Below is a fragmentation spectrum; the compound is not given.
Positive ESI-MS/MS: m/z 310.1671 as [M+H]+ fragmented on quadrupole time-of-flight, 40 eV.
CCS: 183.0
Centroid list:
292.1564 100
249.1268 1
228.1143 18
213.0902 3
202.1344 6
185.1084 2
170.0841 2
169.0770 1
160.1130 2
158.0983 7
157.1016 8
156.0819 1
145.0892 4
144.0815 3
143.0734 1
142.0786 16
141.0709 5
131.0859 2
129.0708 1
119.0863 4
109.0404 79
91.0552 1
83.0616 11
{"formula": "C17H19N5O", "smiles": "Cc1cc(-c2cc(NC(=O)c3cnn(C)c3)[nH]n2)c(C)cc1C"}
